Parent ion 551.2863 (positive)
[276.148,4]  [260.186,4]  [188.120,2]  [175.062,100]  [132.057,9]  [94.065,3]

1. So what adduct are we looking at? [2M+H]+
2. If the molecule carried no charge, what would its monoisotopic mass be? 275.1382
3. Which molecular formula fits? C13H17N5O2
4. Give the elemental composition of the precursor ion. C26H35N10O4+
5. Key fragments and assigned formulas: 175.062 C8H7N4O+; 132.057 C7H6N3+; 94.065 C6H8N+
6. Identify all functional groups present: urea, pyridine, morpholine
7. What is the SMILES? CC1COCCN1C(=O)NCc1nnc2ccccn12
8. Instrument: Bruker timsTOF Pro 2
9. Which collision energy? 60 eV
10. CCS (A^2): 236.5
